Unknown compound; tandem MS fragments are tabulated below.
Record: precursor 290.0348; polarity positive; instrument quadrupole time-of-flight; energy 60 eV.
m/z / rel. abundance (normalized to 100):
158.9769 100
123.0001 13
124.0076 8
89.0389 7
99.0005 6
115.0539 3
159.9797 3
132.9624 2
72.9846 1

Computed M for [M+H]+: 290.0348 - 1.0073 = 289.0275
Against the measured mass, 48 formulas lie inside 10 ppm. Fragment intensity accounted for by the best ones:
C12H13Cl2NO3 +1.0 ppm, 100%
C11H13ClNO4P +1.6 ppm, 100%
C9H12N3O4PS -3.8 ppm, 100%
C10H12ClN3O3S -4.4 ppm, 100%
Tied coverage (C12H13Cl2NO3 / C11H13ClNO4P). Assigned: C12H13Cl2NO3 | +1.0 ppm | RDBE 6
Breaking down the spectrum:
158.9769 C7H5Cl2+, loss of C5H9NO3
124.0076 C7H5Cl+, loss of C5H9ClNO3
123.0001 C7H4Cl+, loss of C5H10ClNO3
115.0539 C9H7+, loss of C3H7Cl2NO3
89.0389 C7H5+, loss of C5H9Cl2NO3
Pretty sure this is CC(Cc1ccc(Cl)cc1Cl)C(=O)NCC(=O)O - formula checks out as C12H13Cl2NO3.
